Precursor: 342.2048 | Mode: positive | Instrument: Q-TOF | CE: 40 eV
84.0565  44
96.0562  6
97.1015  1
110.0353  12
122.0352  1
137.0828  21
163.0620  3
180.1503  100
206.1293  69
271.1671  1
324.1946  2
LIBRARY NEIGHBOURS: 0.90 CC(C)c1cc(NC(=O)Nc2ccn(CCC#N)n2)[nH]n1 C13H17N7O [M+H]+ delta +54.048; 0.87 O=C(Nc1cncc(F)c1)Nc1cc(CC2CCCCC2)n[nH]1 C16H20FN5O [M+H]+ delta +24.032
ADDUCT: [M+H]+
CANDIDATE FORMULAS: C14H24FN7O2 (-0.1 ppm), C16H28ClN5O (-2.1 ppm), C17H23N7O (+3.3 ppm), C13H28FN3O6 (+3.8 ppm), C17H31N3S2 (+4.6 ppm); 31 CHNOPSFCl formulas within 10 ppm
FORMULA: C17H23N7O
SMILES: N#CCCn1ccc(NC(=O)Nc2cc(CC3CCCCC3)n[nH]2)n1
